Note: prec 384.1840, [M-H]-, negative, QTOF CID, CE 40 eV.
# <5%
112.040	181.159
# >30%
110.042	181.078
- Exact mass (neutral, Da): 385.1914
- Write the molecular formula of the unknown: C20H24FN5O2
- DBE: 11
- What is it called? 3-[1-(2-cyanoethyl)-3,5-dimethyl-1H-pyrazol-4-yl]-N-{[(3-fluorophenyl)carbamoyl]methyl}-N-methylpropanamide
- Elucidated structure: C(C#N)Cn1nc(C)c(CCC(=O)N(C)CC(=O)Nc2cccc(F)c2)c1C
